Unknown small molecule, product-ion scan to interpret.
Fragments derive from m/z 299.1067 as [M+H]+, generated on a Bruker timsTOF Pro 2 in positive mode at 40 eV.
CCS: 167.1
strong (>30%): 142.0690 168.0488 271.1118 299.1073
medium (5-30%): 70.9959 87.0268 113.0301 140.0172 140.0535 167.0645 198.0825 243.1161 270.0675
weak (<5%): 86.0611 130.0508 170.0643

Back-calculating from [M+H]+, 299.1067 - 1.0073 yields a neutral mass of 298.0994 Da.
A 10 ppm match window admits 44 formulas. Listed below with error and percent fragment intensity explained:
C13H18N2O4S +2.3 ppm, 100%
C11H20F2N2OS2 +3.1 ppm, 63%
C11H15FN6OS -6.0 ppm, 76%
C13H19ClN4S -8.3 ppm, 75%
A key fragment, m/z 243.1161, matches C11H19N2O2S+ derived from C13H18N2O4S and has no counterpart in C11H15FN6OS.
With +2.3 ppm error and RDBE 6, C13H18N2O4S fits the fragments better than the alternatives.
Explaining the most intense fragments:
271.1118 C12H19N2O3S+, loss of carbon monoxide (CO)
270.0675 C11H14N2O4S+, loss of C2H5
198.0825 C9H14N2OS+, loss of C4H5O3
168.0488 C8H10NOS+, loss of C5H9NO3
167.0645 C8H11N2S+, loss of C5H8O4
142.0690 C7H12NS+, loss of C6H7NO4
140.0535 C7H10NS+, loss of C6H9NO4
140.0172 C6H6NOS+, loss of C7H13NO3
113.0301 C5H7NS+, loss of C8H12NO4
Substructures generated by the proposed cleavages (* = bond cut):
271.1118 *CN(CC(*)C(=O)O)C(=O)c1sc(CCC)nc1C
270.0675 *Cc1nc(C)c(C(=O)N2CCOC(C(=O)O)C2)s1
168.0488 *C(=O)c1sc(CCC)nc1C
142.0690 *c1sc(CCC)nc1C
Match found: C13H18N2O4S / CCCc1nc(C)c(C(=O)N2CCOC(C(=O)O)C2)s1
